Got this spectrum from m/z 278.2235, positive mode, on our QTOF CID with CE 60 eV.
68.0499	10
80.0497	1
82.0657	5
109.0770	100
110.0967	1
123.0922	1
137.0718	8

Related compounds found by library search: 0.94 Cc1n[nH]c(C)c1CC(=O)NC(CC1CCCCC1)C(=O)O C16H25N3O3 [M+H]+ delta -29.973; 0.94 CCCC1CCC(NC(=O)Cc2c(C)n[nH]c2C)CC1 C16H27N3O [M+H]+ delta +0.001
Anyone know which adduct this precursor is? [M+H]+
Candidate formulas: C16H27N3O (+2.9 ppm), C15H32ClNO (-3.7 ppm), C9H24FN9 (+8.5 ppm), C13H31N3OS (-9.2 ppm); 6 CHNOPSFCl formulas within 10 ppm
Empirical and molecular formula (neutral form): C16H27N3O
Give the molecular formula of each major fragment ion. 137.0718 C7H9N2O+, 109.0770 C6H9N2+, 82.0657 C5H8N+, 68.0499 C4H6N+
Write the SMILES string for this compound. Cc1nn(CC(C)C)c(C)c1CC(=O)N(C)C1CCC1
